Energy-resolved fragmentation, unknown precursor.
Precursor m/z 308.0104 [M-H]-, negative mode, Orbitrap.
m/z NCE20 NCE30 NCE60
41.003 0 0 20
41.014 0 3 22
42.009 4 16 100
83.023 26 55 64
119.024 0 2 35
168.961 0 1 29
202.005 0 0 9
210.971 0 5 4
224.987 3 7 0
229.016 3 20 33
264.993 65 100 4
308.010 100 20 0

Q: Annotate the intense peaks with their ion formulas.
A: 83.023 CHN5-
Q: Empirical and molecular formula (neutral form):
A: C12H9Cl2N5O
Q: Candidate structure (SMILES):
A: c1(Cl)ccc(Cl)c(-c2ccc(CNc3nn[nH]n3)o2)c1
